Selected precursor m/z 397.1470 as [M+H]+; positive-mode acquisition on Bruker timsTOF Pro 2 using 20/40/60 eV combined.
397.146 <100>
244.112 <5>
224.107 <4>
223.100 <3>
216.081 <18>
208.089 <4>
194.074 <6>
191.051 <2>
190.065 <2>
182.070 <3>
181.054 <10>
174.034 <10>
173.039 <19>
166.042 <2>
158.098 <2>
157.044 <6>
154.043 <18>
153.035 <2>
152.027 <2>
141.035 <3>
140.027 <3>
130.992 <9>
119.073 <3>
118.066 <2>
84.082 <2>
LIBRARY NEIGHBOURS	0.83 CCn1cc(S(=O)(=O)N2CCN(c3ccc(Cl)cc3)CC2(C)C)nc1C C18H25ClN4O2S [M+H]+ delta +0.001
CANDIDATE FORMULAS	C15H24Cl2F2N6 (-2.6 ppm), C18H25ClN4O2S (+2.6 ppm), C16H29O7PS (+6.5 ppm), C15H21ClN8O3 (-7.0 ppm); 151 CHNOPSFCl formulas within 10 ppm
FORMULA	C18H25ClN4O2S
SMILES	CC(C)n1cnc(S(=O)(=O)N2CCN(c3ccc(Cl)cc3)CC2(C)C)c1
